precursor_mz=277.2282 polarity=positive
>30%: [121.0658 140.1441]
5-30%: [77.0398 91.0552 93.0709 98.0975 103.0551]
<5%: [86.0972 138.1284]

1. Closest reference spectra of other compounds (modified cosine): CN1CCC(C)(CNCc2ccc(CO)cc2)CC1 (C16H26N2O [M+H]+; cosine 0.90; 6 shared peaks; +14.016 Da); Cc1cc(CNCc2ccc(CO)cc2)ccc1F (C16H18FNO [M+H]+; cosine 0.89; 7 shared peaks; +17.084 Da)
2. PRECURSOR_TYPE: [M+H]+
3. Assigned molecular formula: C17H28N2O
4. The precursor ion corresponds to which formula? C17H29N2O+
5. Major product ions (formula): 140.1441 C9H18N+, 121.0658 C8H9O+, 103.0551 C8H7+
6. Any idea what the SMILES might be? CCCN1CCC(CNC(C)c2cccc(O)c2)CC1
7. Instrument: Bruker timsTOF Pro 2
8. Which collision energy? 40 eV
9. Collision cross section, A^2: 163.9
